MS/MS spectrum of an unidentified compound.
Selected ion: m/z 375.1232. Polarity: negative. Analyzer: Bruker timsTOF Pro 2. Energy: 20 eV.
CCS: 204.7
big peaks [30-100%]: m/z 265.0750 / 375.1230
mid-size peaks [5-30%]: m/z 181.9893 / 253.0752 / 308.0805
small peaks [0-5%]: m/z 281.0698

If [M-H]- is correct, the neutral compound is 375.1232 + 1.0073 = 376.1305 Da.
Mass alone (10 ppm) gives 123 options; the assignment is C18H21ClN4O3, error +0.7 ppm, RDBE 10.
Subformula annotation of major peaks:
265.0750 C13H14ClN2O2-, loss of C5H6N2O
253.0752 C12H14ClN2O2-, loss of C6H6N2O
181.9893 C7H3ClN2O2-, loss of C11H17N2O
Confirmed: O=C(NCc1nc(C2CC2)no1)c1cnc(OC2CCCCC2)c(Cl)c1 (C18H21ClN4O3).
